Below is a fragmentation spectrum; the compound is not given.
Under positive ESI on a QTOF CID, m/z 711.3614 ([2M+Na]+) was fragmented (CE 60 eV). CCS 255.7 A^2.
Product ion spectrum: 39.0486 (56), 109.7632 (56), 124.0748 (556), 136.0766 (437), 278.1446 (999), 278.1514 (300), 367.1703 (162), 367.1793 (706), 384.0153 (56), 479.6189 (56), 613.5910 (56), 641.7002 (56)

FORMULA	C18H24N4O3
SMILES	Cc1cc(C(=O)N2CCCC(NC(=O)CCCn3cccc3)C2)on1
NAME	N-[(3R)-1-(3-methyl-1,2-oxazole-5-carbonyl)piperidin-3-yl]-4-(1H-pyrrol-1-yl)butanamide
